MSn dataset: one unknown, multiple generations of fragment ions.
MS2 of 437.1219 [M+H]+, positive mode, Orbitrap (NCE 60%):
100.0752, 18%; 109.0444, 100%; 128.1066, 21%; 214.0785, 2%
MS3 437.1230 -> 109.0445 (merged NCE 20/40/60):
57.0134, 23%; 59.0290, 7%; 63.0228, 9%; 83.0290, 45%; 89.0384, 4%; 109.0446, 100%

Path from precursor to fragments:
C21H27BrFN2O2+ -(C14H21BrN2O2)-> C7H6F+
FORMULA	C21H26BrFN2O2
NAME	N-{5-bromo-2-[(2-fluorobenzyl)oxy]benzyl}-N-[3-(4-morpholinyl)propyl]amine
SMILES	Fc1ccccc1COc1ccc(Br)cc1CNCCCN1CCOCC1
